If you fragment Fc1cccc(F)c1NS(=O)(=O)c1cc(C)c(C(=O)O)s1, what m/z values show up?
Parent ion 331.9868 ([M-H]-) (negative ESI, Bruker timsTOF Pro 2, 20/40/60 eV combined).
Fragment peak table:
abundant: 128.0313 [C6H4F2N-]	204.0289	287.9967 [C11H8F2NO2S2-]	331.9867 [C12H8F2NO4S2-] | less abundant: 80.9803 [C4HS-]	151.9973	224.0347	267.9906 [C11H7FNO2S2-] | low abundance: 88.0189 [C6H2N-]	159.9654
CCS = 163.9
